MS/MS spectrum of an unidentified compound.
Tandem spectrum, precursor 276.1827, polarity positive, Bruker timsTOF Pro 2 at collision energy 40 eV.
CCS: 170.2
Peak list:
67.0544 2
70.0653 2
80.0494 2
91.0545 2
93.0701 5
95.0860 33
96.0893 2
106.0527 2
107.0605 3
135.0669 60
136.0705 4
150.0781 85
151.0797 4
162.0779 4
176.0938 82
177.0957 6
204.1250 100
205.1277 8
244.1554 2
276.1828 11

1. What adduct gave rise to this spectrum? [M+H]+
2. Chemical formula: C14H21N5O
3. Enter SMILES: COC1(C)CC(Nc2ccc3nnc(C)n3n2)C1(C)C
